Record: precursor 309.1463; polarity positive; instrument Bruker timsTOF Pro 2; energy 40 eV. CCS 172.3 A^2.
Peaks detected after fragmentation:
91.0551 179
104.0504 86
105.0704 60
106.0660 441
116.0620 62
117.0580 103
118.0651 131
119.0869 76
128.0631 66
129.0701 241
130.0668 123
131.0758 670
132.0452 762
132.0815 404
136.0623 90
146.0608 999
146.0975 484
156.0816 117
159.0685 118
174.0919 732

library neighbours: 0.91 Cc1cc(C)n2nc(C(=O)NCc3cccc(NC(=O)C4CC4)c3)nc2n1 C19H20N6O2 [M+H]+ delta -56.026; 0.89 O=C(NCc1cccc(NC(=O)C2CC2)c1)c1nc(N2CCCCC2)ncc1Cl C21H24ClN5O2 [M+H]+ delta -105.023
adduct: [M+H]+
candidate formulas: C16H16N6O (+1.5 ppm), C13H17FN6O2 (-2.2 ppm), C9H21N6O4P (+9.2 ppm); 35 CHNOPSFCl formulas within 10 ppm
formula: C16H16N6O
precursor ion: C16H17N6O+
groups: amide; benzene ring; pyrazole; pyrimidine
smiles: O=C(Nc1cccc(CNc2ncnc3[nH]ncc23)c1)C1CC1
name: N-{3-[({1H-pyrazolo[3,4-d]pyrimidin-4-yl}amino)methyl]phenyl}cyclopropanecarboxamide
